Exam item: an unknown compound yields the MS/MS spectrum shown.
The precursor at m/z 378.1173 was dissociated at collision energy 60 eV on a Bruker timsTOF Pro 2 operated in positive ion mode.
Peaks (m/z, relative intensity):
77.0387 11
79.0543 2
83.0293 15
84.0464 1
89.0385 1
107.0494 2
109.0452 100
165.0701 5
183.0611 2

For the [M+H]+ case the neutral comes to 378.1173 - 1.0073 = 377.1100 Da.
Taking C19H20FNO4S from the 116 candidates at 10 ppm (+0.8 ppm error, RDBE 10).
Peak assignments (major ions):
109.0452 C7H6F+, loss of C12H15NO4S; fluorobenzyl
77.0387 C6H5+, loss of C13H16FNO4S; phenyl
Fragmentation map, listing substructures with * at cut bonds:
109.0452 *Cc1cccc(F)c1
77.0387 *c1ccccc1
Answer: C19H20FNO4S, O=C(COc1ccccc1)N(Cc1cccc(F)c1)C1CCS(=O)(=O)C1
